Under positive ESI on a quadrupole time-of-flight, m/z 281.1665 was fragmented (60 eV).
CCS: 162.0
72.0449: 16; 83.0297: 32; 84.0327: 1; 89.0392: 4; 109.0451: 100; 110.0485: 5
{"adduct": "[M+H]+", "neutral_mass": "280.1587", "formula": "C15H21FN2O2", "precursor_ion": "C15H22FN2O2+", "fragments": "109.0451 C7H6F+, 72.0449 C3H6NO+", "diagnostic_ions": "109.0451 = fluorobenzyl", "groups": "urea; benzene ring; piperidine; aryl fluoride", "smiles": "N1(C(=O)N(C)C)CCC(OCc2ccc(F)cc2)CC1"}
